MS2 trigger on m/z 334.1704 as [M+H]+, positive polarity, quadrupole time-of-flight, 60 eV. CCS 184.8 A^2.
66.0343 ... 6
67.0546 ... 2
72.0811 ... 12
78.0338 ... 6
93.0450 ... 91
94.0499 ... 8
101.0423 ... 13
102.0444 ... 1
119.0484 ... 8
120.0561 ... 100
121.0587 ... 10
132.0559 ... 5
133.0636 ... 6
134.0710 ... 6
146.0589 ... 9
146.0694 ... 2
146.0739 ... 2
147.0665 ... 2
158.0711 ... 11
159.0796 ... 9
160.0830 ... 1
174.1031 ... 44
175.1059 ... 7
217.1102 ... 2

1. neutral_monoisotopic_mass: 333.1623
2. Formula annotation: C16H23N5OS
3. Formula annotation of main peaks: 174.1031 C10H12N3+, 120.0561 C6H6N3+, 101.0423 C5H9S+, 93.0450 C5H5N2+, 72.0811 C4H10N+
4. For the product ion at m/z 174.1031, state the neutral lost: C6H12N2OS
5. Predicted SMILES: CC(C)C(NC(=O)NC1CCCSC1)c1nnc2ccccn12
